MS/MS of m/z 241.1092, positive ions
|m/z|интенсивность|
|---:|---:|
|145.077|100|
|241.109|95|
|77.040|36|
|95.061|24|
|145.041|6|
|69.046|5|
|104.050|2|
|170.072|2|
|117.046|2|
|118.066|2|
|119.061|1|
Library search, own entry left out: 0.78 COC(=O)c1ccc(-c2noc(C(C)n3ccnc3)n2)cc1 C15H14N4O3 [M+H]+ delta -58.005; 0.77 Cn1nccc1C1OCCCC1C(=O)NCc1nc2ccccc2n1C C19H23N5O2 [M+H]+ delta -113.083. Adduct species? [M+H]+. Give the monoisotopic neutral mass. 240.1011. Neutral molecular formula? C13H12N4O. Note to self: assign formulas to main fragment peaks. 145.077 C9H9N2+, 95.061 C5H7N2+, 77.040 C6H5+. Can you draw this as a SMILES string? CC(c1nc(-c2ccccc2)no1)n1ccnc1. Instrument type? Bruker timsTOF Pro 2. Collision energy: stepped 20/40/60 eV. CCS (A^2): 160.8.
